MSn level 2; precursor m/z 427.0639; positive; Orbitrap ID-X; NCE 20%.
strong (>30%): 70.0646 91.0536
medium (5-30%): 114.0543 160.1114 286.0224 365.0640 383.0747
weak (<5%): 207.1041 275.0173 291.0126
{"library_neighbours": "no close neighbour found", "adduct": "[M+H]+", "neutral_mass": "426.0579", "formula": "C21H19BrN2O3", "fragments": "383.0747 C20H20BrN2O+, 91.0536 C7H7+, 70.0646 C4H8N+", "smiles": "O=C(c1c[nH]c2ccc(Br)cc12)C1CCCN1C(=O)OCc1ccccc1"}
